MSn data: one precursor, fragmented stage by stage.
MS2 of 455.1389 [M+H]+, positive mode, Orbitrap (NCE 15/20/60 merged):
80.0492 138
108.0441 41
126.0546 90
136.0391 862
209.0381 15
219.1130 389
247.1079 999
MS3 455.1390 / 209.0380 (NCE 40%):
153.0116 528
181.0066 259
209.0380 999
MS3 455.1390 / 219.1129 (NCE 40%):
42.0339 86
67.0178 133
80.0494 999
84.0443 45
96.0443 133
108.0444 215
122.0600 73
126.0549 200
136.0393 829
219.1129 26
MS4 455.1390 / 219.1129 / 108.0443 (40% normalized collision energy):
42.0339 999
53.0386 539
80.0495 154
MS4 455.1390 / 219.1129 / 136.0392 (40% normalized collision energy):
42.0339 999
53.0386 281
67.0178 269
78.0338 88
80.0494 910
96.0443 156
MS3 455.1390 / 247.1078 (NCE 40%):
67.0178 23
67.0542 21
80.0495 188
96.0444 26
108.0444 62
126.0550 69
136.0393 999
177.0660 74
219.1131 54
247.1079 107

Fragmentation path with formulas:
C22H23N4O5S+, minus C13H14N2O3 gives C9H9N2O2S+
C22H23N4O5S+, minus C10H8N2O3S gives C12H15N2O2+, minus C6H9NO gives C6H6NO+
C22H23N4O5S+, minus C10H8N2O3S gives C12H15N2O2+, minus C5H9N gives C7H6NO2+
C22H23N4O5S+, minus C9H8N2O2S gives C13H15N2O3+
FORMULA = C22H22N4O5S
SMILES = Cn1ccc(C(=O)N2CCCCC2C(=O)Nc2nc3cc4c(cc3s2)OCCO4)cc1=O
